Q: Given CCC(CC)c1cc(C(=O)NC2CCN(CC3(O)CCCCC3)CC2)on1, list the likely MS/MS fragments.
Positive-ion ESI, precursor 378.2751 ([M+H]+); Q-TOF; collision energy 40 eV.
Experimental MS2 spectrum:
Tall (above 30% of base peak) | 95.0869 [C7H11+], 178.1599 [C12H20N+], 235.1450 [C13H19N2O2+], 290.1875 [C16H24N3O2+], 360.2658 [C21H34N3O2+]
Medium (5-30%) | 84.0819 [C5H10N+], 93.0709 [C7H9+], 126.1285 [C8H16N+], 135.1179 [C10H15+], 138.0923 [C8H12NO+], 165.0665 [C8H9N2O2+], 166.0873 [C9H12NO2+], 179.0825 [C9H11N2O2+], 195.1864 [C12H23N2+], 196.1704 [C12H22NO+], 208.1087 [C10H14N3O2+], 221.1656 [C13H21N2O+], 249.1603 [C14H21N2O2+], 266.1864 [C14H24N3O2+], 278.1870 [C15H24N3O2+]
CCS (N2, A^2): 203.4
